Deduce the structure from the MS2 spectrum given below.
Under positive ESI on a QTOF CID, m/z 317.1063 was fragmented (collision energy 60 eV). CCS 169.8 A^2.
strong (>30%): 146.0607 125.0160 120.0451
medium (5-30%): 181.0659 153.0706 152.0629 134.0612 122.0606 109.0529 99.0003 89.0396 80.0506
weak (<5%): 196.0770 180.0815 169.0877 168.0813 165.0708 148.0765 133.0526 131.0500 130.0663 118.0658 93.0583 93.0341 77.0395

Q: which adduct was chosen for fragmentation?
[M+H]+
Suggest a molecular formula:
C17H17ClN2O2
Output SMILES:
O=C1NCCC1Nc1ccccc1OCc1cccc(Cl)c1
